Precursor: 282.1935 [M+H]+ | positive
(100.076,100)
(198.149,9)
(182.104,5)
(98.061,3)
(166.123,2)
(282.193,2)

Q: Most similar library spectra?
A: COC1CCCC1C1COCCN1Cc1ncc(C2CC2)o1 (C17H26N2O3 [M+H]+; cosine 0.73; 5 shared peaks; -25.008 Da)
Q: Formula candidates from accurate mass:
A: C12H28ClN3O2 (-2.8 ppm), C13H23N5O2 (+3.7 ppm), C8H24ClN9 (+6.8 ppm), C10H27N5O2S (-8.3 ppm), C12H27NO6 (+8.5 ppm); 8 CHNOPSFCl formulas within 10 ppm
Q: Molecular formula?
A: C13H23N5O2
Q: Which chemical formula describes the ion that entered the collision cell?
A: C13H24N5O2+
Q: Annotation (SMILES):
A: COC1CCCC1C1COCCN1Cc1nnnn1C
Q: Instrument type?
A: Bruker timsTOF Pro 2
Q: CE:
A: 20 eV
